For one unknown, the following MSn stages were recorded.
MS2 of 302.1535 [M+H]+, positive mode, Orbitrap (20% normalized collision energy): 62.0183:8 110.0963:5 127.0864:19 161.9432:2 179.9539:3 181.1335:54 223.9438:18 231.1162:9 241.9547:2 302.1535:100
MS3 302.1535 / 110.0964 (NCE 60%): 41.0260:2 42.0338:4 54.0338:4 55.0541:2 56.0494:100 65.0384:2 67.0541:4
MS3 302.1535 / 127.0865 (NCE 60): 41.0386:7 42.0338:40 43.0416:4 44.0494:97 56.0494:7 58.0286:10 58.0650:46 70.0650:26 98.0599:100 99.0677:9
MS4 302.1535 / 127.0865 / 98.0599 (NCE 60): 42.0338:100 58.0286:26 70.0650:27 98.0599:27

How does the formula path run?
C13H24N3O3S+, minus C6H12N2O3S gives C7H12N+
C13H24N3O3S+, minus C7H13NO2S gives C6H11N2O+, minus CH3N gives C5H8NO+
Formula: C13H23N3O3S
Smiles: CN1CCC(N2CCC(NS(=O)(=O)C3CC3)CC2)C1=O
Name: N-[1-(1-methyl-2-oxopyrrolidin-3-yl)piperidin-4-yl]cyclopropanesulfonamide
